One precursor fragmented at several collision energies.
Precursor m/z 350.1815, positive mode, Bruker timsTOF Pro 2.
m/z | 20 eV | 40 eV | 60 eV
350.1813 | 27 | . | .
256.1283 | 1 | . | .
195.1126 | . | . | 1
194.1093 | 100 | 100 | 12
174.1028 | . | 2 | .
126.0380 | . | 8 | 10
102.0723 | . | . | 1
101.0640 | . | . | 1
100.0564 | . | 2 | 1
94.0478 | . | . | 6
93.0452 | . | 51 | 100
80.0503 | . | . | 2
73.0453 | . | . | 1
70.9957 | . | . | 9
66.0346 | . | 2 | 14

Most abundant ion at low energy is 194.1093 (C10H13FN3+); at high energy it is 93.0452 (C5H5N2+).
adduct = [M+H]+
formula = C17H24FN5S
smiles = CCc1nc(CN(C)CC2CC(F)CN2Cc2cncnc2)cs1
